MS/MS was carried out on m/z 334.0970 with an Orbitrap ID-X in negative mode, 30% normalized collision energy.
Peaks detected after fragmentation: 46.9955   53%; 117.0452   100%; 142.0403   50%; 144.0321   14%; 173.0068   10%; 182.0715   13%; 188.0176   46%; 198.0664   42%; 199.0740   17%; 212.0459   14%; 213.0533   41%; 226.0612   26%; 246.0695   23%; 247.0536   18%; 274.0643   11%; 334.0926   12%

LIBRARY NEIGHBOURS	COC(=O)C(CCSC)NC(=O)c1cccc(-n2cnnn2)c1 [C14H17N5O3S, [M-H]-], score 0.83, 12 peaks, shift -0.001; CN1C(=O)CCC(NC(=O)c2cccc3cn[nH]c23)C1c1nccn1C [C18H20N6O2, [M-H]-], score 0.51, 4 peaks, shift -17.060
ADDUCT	[M-H]-
NEUTRAL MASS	335.1052
CANDIDATE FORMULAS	C10H21F3N3O2PS (-0.4 ppm), C17H13F4N3 (-0.8 ppm), C10H22FNO8S (-2.2 ppm), C14H17N5O3S (-2.8 ppm), C10H19F2NO9 (+4.4 ppm); 35 CHNOPSFCl formulas within 5 ppm
FORMULA	C14H17N5O3S
PRECURSOR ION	C14H16N5O3S-
SMILES	COC(=O)C(CCSC)NC(=O)c1ccc(-n2cnnn2)cc1
